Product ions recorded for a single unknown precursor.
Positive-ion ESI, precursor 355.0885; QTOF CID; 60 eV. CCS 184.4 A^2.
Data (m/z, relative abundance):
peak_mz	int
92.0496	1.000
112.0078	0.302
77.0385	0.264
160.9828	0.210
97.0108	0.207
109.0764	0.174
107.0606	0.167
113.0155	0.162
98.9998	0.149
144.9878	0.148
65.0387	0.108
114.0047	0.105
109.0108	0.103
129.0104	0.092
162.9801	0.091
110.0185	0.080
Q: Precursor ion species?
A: [M+H]+
Q: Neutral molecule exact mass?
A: 354.0805
Q: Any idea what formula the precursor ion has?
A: C16H20ClN2O3S+
Q: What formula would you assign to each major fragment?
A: 160.9828 C6H6ClOS+; 144.9878 C6H6ClS+; 113.0155 C6H6Cl+; 109.0764 C6H9N2+; 107.0606 C6H7N2+; 92.0496 C6H6N+; 77.0385 C6H5+
Q: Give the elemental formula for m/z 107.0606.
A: C6H7N2+
Q: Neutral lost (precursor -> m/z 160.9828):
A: C10H14N2O2
Q: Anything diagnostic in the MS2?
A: 77.0385 = phenyl
Q: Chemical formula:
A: C16H19ClN2O3S
Q: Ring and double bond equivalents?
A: 8
Q: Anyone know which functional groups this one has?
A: sulfonamide, benzene ring, pyridine, aryl chloride
Q: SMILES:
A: CCCOc1cc(C)c(Cl)cc1S(=O)(=O)NCc1ccccn1
